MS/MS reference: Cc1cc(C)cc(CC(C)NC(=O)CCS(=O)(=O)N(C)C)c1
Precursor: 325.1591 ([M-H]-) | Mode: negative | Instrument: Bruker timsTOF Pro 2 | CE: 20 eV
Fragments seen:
low (up to 5%): 281.156
mid (5 to 30%): 108.011
high (over 30%): 232.134	280.101
CCS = 181.0
